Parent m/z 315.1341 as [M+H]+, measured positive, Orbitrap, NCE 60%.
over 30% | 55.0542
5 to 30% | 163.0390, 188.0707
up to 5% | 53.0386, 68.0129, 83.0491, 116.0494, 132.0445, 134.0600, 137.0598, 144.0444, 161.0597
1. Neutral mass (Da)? 314.1267
2. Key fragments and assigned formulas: 188.0707 C11H10NO2+; 132.0445 C8H6NO+; 116.0494 C8H6N+; 83.0491 C5H7O+; 55.0542 C4H7+
3. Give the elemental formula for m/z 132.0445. C8H6NO+
4. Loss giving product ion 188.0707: C6H9NO2
5. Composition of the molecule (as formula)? C17H18N2O4
6. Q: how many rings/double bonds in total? 10
7. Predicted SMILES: O=C(NCc1cc(-c2ccc3c(c2)OCCO3)on1)C1CCC1
